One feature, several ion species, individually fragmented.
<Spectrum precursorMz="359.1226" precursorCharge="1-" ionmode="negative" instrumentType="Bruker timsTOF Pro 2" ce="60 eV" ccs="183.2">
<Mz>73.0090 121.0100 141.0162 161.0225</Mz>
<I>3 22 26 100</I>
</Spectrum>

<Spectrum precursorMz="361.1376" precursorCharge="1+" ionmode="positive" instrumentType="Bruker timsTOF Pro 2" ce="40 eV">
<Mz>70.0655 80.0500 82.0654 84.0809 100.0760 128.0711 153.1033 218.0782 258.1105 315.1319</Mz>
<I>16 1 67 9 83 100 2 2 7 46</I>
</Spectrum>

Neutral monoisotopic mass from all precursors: 360.1299 from 359.1226 as [M-H]-; 360.1303 from 361.1376 as [M+H]+.
1. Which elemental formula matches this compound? C16H19F3N2O4
2. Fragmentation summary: from the [M+H]+ precursor, 315.1319 C15H18F3N2O2+; 128.0711 C6H10NO2+; 100.0760 C5H10NO+; 82.0654 C5H8N+; 70.0655 C4H8N+
3. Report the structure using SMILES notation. O=C(CN1CCCC1C(=O)O)NCCOc1ccc(C(F)(F)F)cc1
4. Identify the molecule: (2R)-1-[({2-[4-(trifluoromethyl)phenoxy]ethyl}carbamoyl)methyl]pyrrolidine-2-carboxylic acid
